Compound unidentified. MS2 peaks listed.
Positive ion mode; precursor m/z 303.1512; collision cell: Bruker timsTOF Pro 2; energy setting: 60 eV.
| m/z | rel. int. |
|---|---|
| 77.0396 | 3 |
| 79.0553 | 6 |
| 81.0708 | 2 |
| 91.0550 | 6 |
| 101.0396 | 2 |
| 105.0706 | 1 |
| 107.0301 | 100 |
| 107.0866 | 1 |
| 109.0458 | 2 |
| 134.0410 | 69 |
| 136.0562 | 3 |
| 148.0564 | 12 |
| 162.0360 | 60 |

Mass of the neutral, [M+H]+ basis: 303.1512 - 1.0073 = 302.1439 Da
Candidate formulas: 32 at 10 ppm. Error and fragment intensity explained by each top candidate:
C10H19FN8S +0.6 ppm, 77%
C17H19FN2O2 +2.9 ppm, 100%
C10H16F2N8O +8.0 ppm, 77%
C12H17F3N6 -9.1 ppm, 77%
Alternative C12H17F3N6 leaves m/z 162.0360 unexplained; C17H19FN2O2 annotates it as C9H5FNO+.
Formula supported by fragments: C17H19FN2O2, +2.9 ppm, RDBE 9.
Top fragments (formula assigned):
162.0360 C9H5FNO+, loss of C8H15NO
134.0410 C8H5FN+, loss of C9H15NO2
Solution: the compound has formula C17H19FN2O2 and SMILES O=C(NCC12CCCC1OCC2)c1cc2c(F)cccc2[nH]1.
